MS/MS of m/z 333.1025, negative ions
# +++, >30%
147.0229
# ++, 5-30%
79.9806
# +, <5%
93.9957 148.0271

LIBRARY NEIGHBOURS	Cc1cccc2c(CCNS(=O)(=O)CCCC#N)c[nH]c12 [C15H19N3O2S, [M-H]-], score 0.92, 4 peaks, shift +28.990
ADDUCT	[M-H]-
CANDIDATE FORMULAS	C15H18N4O3S (-0.6 ppm), C15H24ClO4P (-0.9 ppm), C10H22O12 (-4.0 ppm), C13H20F5O2P (-7.0 ppm), C15H23FO3S2 (+7.5 ppm); 76 CHNOPSFCl formulas within 10 ppm
FORMULA	C15H18N4O3S
SMILES	COc1ccc(-c2c[nH]c(CNS(=O)(=O)CCCC#N)n2)cc1
INSTRUMENT	Bruker timsTOF Pro 2
COLLISION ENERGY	20 eV
CCS	199.5
